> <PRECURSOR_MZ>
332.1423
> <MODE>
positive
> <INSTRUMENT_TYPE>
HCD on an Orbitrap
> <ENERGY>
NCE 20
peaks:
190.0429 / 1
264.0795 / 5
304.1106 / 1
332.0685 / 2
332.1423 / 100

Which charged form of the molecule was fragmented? [M+H]+. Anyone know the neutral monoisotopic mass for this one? 331.1354. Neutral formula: C17H21N3O2S. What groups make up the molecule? ester; thiophene; pyrimidine. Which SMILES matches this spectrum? CCOC(=O)C1CCc2sc3ncnc(NC4CCCC4)c3c21.
